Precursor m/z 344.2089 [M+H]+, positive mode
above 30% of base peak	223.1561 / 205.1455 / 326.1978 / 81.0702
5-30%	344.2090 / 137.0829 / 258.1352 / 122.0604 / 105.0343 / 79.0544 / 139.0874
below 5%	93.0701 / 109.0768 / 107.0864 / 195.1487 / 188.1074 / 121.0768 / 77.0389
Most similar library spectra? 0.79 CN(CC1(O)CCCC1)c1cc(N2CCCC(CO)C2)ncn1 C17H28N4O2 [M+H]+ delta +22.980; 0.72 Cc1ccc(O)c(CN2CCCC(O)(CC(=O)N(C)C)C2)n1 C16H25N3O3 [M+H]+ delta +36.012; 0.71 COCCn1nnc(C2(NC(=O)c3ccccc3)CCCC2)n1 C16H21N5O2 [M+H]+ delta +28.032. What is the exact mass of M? 343.2008. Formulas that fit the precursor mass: C18H25N5O2 (+2.3 ppm), C13H26ClN9 (+4.8 ppm), C12H30ClN5O4 (+8.7 ppm); 28 CHNOPSFCl formulas within 10 ppm. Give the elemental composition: C18H25N5O2. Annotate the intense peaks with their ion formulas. 326.1978 C18H24N5O+, 258.1352 C13H16N5O+, 223.1561 C11H19N4O+, 205.1455 C11H17N4+, 137.0829 C6H9N4+. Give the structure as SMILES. CC(C)(O)CCn1nnc(C2(NC(=O)c3ccccc3)CCCC2)n1. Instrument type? Bruker timsTOF Pro 2. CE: 20 eV. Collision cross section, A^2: 186.6.
